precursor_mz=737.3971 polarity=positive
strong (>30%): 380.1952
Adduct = [2M+Na]+
Formula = C20H27N3O3
Instrument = Bruker timsTOF Pro 2
Collision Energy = 40 eV
Ccs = 280.6
